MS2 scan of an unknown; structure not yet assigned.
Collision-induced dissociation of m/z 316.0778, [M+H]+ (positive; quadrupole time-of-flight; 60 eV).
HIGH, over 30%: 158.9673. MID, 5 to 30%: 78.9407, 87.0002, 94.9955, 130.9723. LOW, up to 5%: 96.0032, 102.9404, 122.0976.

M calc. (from [M+H]+): 316.0778 - 1.0073 = 315.0705 Da
There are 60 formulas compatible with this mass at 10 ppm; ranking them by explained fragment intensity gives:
C10H19FNO5PS -0.1 ppm, 100%
C14H18ClNO3S +3.0 ppm, 100%
C13H18NO4PS +3.5 ppm, 100%
C8H19ClN5O2PS +6.2 ppm, 100%
C11H19ClFNO4S -0.7 ppm, 96%
Spectrum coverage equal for C14H18ClNO3S and C13H18NO4PS. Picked C14H18ClNO3S, +3.0 ppm, RDBE 6.
Top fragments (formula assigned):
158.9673 C6H4ClOS+, loss of C8H15NO2
130.9723 C5H4ClS+, loss of C9H15NO3
96.0032 C5H4S+, loss of C9H15ClNO3
94.9955 C5H3S+, loss of C9H16ClNO3
Each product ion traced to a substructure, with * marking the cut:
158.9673 *C(=O)c1scc(C)c1Cl
130.9723 *c1scc(C)c1Cl
96.0032 *c1scc(C)c1*
94.9955 *c1scc(C)c1*
In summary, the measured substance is C(CC(=O)O)C1CCCCN1C(=O)c1scc(C)c1Cl, of composition C14H18ClNO3S.
